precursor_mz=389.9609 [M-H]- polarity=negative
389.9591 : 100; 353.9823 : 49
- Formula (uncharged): C17H8Cl3N3O2
- Please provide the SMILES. N#CC(=C(O)c1ccc(Cl)cc1Cl)c1nc2cc(Cl)ccc2c(=O)[nH]1
- Which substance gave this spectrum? Ciliobrevin D
- MS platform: Orbitrap ID-X
- Which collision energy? NCE 20%
